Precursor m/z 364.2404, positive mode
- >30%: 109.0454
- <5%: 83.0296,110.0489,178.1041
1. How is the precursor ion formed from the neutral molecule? [M+H]+
2. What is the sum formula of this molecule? C20H30FN3O2
3. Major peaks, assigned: 178.1041 C11H13FN+, 109.0454 C7H6F+
4. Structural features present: amide, tertiary amine, benzene ring, pyrrolidine, aryl fluoride
5. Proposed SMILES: C(NC(=O)C1CCCN1Cc1ccc(F)cc1)C1(N(C)C)CCOCC1
6. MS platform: Bruker timsTOF Pro 2
7. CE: 60 eV
8. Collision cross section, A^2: 182.2
